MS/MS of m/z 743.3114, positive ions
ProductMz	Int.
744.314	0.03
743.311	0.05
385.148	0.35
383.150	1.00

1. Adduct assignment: [2M+Na]+
2. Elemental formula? C20H25ClN2O2
3. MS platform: Bruker timsTOF Pro 2
4. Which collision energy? stepped 20/40/60 eV
5. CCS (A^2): 273.1
